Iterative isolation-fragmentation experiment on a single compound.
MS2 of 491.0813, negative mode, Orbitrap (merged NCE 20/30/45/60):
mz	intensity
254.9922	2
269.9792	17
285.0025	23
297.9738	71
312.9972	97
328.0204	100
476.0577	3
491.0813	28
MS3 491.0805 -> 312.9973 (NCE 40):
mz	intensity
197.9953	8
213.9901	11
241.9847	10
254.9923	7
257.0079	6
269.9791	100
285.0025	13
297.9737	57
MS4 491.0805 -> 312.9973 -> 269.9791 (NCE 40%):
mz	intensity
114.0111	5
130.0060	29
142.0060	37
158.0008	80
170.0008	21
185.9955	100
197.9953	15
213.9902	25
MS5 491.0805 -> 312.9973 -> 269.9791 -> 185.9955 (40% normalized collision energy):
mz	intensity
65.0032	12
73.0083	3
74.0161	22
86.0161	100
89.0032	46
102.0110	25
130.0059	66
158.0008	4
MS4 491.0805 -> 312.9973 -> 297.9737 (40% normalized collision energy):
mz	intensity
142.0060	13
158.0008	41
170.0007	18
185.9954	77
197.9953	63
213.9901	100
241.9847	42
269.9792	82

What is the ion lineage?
C22H19O13- -(C7H14O5)-> C15H5O8- -(C2H3O)-> C13H2O7-
C22H19O13- -(C7H14O5)-> C15H5O8- -(CH3)-> C14H2O8-
adduct	[M-H]-
formula	C22H20O13
class	Tannins / Hydrolyzable tannins
np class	Shikimates and Phenylpropanoids > Coumarins > Simple coumarins
smiles	COc1c(O)cc2c(=O)oc3c(OC)c(OC4OC(CO)C(O)C(O)C4O)cc4c(=O)oc1c2c34
name	3,3'-Di-O-Methylellagic Acid 4'-Glucoside
reported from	Tamarix senegalensis, Tamarix nilotica, Tamarix aphylla
